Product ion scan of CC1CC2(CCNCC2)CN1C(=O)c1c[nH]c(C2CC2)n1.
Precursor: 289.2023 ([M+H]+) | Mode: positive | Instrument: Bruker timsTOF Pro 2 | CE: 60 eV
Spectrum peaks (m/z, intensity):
mz	79.0298	80.0503	82.0658	92.0500	96.0813	107.0246	107.0610	109.1016	135.0559	138.1282
Relative intensity	33	399	32	81	63	269	470	28	1000	91
assignment	C4H3N2+	C5H6N+	C5H8N+	C6H6N+	C6H10N+	C5H3N2O+	C6H7N2+	C8H13+	C7H7N2O+	C9H16N+
Ion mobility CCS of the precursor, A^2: 174.6
